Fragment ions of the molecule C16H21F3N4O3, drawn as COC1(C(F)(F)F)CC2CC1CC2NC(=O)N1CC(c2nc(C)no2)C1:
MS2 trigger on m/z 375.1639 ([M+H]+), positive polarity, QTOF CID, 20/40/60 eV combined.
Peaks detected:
│ Mass │ I │ assignment │
│ 82.030 │ 0.02 │  │
│ 91.055 │ 0.02 │  │
│ 111.056 │ 1.00 │  │
│ 140.082 │ 0.68 │ C6H10N3O+ │
│ 141.052 │ 0.16 │ C5H8F3O+ │
│ 161.058 │ 0.18 │ C8H8F3+ │
│ 163.073 │ 0.02 │ C8H10F3+ │
│ 166.062 │ 0.02 │  │
│ 193.084 │ 0.02 │ C9H12F3O+ │
│ 236.090 │ 0.03 │ C10H13F3NO2+ │
│ 375.165 │ 0.48 │ C16H22F3N4O3+ │
Ion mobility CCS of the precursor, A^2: 185.8
